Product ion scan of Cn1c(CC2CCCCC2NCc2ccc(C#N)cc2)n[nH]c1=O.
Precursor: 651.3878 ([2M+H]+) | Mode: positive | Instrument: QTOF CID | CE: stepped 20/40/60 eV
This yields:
**Small peaks [below 5%]** 194.152, 194.096 [C14H12N+]
**Big peaks [above 30% of base peak]** 326.199 [C18H24N5O+]
